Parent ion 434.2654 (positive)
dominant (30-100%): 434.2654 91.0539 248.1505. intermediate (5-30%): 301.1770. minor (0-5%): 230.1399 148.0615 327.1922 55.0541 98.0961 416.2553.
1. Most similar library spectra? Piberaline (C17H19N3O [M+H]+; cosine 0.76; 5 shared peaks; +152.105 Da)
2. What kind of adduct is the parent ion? [M+H]+
3. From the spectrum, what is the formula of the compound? C24H31N7O
4. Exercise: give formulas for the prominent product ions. 301.1770 C15H21N6O+, 230.1399 C12H16N5+, 91.0539 C7H7+
5. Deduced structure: c1(N2CCC(C)CC2)nc(C(=O)N2CCN(Cc3ccccc3)CC2)nc2c1cnn2C
6. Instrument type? Orbitrap ID-X
7. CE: stepped or merged NCE 15/20/60
